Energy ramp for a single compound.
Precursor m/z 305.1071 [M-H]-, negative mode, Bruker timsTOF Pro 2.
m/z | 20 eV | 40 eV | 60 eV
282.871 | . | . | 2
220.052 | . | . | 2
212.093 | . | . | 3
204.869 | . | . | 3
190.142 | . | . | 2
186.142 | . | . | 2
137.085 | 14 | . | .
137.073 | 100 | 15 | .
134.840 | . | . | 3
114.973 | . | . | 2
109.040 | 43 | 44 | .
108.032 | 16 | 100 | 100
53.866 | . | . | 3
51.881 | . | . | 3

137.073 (C7H9N2O-) rules the low-energy spectrum, and 108.032 (C5H4N2O-) rules the high-energy one.
{"fragments": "137.073 C7H9N2O-, 109.040 C5H5N2O-, 108.032 C5H4N2O-", "formula": "C14H18N4O2S", "smiles": "CCOc1ncccc1NC(=O)NC(C)c1nc(C)cs1"}
